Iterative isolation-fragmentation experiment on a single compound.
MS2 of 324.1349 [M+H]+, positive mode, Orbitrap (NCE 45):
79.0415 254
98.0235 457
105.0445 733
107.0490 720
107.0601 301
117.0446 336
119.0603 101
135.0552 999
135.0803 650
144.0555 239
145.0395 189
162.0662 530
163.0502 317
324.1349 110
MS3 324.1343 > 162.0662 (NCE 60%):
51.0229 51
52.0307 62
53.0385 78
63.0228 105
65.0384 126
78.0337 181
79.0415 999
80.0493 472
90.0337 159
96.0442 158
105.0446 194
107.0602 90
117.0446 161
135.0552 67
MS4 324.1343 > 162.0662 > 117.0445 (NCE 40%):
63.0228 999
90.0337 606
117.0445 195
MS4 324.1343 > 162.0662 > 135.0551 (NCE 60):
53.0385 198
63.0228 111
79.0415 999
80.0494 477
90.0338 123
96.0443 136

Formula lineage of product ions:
C18H18N3O3+ -(C10H10O2)-> C8H8N3O+ -(CH3NO)-> C7H5N2+
C18H18N3O3+ -(C10H10O2)-> C8H8N3O+ -(CHN)-> C7H7N2O+
- Formula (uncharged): C18H17N3O3
- Proposed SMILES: c1ncccc1-c1cc(NC(=O)Cc2ccc(OCC)cc2)on1
- Compound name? 2-(4-ETHOXYPHENYL)-N-[3-(PYRIDIN-3-YL)-1,2-OXAZOL-5-YL]ACETAMIDE
